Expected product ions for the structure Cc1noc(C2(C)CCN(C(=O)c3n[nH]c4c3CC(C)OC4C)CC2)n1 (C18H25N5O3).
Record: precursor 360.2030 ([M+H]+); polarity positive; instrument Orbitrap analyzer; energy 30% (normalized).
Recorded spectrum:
197.092:100 182.129:50 179.082:40 342.193:9 360.205:9
